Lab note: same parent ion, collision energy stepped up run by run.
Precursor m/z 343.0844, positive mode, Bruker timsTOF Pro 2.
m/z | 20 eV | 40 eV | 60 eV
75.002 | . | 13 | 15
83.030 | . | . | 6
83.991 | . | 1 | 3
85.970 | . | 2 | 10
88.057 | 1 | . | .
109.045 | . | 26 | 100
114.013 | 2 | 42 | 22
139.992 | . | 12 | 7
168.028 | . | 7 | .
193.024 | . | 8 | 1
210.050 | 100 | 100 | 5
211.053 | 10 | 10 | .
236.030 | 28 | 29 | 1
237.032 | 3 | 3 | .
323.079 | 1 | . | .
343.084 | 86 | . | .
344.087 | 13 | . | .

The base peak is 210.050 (C9H9FN3S+) when the collision energy is low and 109.045 (C7H6F+) when it is high.
ADDUCT	[M+H]+
FRAGMENTS	236.030 C10H7FN3OS+, 210.050 C9H9FN3S+, 139.992 C4H2N3OS+, 114.013 C3H4N3S+, 109.045 C7H6F+
FORMULA	C14H13F3N4OS
SMILES	O=C(Nc1nnc(Cc2ccccc2F)s1)NC1(C(F)F)CC1
NAME	3-[1-(difluoromethyl)cyclopropyl]-1-{5-[(2-fluorophenyl)methyl]-1,3,4-thiadiazol-2-yl}urea
